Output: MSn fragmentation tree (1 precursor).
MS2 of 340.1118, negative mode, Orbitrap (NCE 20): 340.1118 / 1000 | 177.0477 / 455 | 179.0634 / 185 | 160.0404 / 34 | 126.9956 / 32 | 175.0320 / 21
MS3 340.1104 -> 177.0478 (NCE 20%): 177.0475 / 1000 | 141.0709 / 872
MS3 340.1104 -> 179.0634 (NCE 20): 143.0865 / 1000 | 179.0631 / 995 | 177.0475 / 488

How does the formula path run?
C20H19ClNO2- -(C9H9NO2)-> C11H10Cl-
C20H19ClNO2- -(C9H7NO2)-> C11H12Cl-
adduct: [M-H]-
formula: C20H20ClNO2
smiles: CC(=O)c1cccc(NC(=O)C2(c3ccc(Cl)cc3)CCCC2)c1
